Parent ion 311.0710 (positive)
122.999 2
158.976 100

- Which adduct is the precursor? [M+H]+
- What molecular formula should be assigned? C15H16Cl2N2O
- Label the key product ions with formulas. 158.976 C7H5Cl2+
- Which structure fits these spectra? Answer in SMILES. CC(CNCc1ccc(Cl)c(Cl)c1)Oc1ccccn1
- Which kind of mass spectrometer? Orbitrap ID-X
- Energy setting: NCE 60
